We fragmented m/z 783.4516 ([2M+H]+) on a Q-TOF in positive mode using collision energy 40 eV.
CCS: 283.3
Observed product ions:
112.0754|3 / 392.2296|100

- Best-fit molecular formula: C19H29N5O4
- Can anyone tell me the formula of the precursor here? C38H59N10O8+
- Major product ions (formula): 392.2296 C19H30N5O4+; 112.0754 C6H10NO+
- Molecular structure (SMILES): CN1CCOC(CNC(=O)c2cncc(C(=O)NCC3CN(C)CCO3)c2)C1
- What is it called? N3,N5-bis[(4-methylmorpholin-2-yl)methyl]pyridine-3,5-dicarboxamide
